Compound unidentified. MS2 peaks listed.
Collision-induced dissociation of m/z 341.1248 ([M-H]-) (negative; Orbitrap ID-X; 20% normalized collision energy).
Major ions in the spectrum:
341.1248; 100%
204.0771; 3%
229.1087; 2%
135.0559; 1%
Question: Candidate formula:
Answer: C17H18N4O4
Question: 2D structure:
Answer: O=C(c1ccoc1)N1CCN(C(=O)c2cc(=O)[nH]c(C3CC3)n2)CC1
